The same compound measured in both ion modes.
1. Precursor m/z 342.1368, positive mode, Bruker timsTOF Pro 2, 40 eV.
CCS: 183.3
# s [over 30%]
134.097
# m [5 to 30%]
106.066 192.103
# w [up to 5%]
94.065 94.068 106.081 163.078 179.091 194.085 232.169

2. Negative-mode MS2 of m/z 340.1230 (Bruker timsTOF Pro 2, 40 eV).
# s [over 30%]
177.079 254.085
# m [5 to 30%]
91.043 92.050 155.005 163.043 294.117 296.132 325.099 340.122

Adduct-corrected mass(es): 341.1295 from 342.1368 as [M+H]+, 341.1303 from 340.1230 as [M-H]-.
FORMULA	C16H23NO5S
FRAGMENTS	from the [M+H]+ precursor, 134.097 C9H12N+, 94.065 C6H8N+
SMILES	C(C1CCCCO1)S(=O)(=O)Nc1ccc(C(C)(C)C(=O)O)cc1
